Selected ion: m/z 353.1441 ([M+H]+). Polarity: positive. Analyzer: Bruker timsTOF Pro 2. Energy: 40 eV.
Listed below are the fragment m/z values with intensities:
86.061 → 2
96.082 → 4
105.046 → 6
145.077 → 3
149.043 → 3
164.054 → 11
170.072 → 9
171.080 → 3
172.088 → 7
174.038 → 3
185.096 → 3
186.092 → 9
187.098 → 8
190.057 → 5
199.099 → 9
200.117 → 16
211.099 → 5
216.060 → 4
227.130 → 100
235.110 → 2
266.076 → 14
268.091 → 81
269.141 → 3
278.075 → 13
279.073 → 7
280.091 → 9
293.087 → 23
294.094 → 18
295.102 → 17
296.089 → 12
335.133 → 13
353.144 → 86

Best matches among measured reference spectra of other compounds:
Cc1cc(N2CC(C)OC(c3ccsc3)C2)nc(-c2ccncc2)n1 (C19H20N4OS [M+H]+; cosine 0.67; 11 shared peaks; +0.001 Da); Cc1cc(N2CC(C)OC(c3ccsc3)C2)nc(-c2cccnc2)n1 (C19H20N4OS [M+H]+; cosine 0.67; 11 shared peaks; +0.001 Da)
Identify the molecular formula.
C19H20N4OS
Which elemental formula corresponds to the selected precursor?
C19H21N4OS+
Peak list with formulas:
295.102 C16H15N4S+; 293.087 C16H13N4S+; 227.130 C13H15N4+
Proposed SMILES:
Cc1cc(N2CC(C)OC(c3ccsc3)C2)nc(-c2ccccn2)n1
